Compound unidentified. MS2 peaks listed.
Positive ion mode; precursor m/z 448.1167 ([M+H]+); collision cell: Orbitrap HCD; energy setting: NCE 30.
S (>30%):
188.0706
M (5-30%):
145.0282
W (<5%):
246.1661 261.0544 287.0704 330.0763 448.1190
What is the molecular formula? C23H18ClN5O3
Predicted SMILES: n1(CCNC(=O)c2cc3ccccc3o2)ncc2c(=O)n(Cc3cccc(Cl)c3)cnc21
